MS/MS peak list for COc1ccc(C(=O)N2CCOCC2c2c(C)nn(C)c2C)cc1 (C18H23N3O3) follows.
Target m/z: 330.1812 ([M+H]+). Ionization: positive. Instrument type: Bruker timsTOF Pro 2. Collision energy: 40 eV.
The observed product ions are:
MZ         I
135.0450   100
178.0869   9
153.1031   9
107.0500   5
77.0388    4
